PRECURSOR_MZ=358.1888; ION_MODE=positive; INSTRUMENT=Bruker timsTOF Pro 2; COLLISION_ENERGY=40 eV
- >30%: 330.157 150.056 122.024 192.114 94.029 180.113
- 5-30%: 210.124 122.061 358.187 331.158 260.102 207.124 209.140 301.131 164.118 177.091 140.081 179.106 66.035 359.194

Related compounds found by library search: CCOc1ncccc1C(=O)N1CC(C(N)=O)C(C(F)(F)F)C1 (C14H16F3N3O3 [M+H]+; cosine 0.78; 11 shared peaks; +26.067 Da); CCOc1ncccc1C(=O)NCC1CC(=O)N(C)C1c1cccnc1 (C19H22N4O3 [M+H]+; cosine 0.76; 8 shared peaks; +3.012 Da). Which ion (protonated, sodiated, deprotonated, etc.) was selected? [M+H]+. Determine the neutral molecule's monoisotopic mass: 357.1801. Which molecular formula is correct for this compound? C18H23N5O3. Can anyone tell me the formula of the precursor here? C18H24N5O3+. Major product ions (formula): 330.157 C16H20N5O3+; 192.114 C10H14N3O+; 150.056 C8H8NO2+; 122.024 C6H4NO2+; 94.029 C5H4NO+. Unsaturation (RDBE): 10. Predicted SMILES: CCOc1cc(C(=O)N2CCC(c3cc(O)nc(N(C)C)n3)C2)ccn1.
